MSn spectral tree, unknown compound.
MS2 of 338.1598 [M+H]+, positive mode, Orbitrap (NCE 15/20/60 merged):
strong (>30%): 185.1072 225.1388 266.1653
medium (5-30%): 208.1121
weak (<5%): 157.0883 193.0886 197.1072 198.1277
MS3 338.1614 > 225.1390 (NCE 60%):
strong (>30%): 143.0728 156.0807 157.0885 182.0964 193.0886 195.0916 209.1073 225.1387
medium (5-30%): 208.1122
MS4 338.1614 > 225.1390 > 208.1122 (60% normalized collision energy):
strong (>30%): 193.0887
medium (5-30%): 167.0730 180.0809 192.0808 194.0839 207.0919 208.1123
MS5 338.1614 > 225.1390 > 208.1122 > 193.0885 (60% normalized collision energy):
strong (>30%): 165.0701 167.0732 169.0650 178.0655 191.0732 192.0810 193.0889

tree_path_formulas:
C18H20N5O2+ -(C3H3N3O2)-> C15H17N2+ -(H3N)-> C15H14N+ -(CH3)-> C14H11N+
{"formula": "C18H19N5O2", "smiles": "CCc1cc(N2CCC(n3cc(C(=O)O)nn3)C2)c2ccccc2n1"}
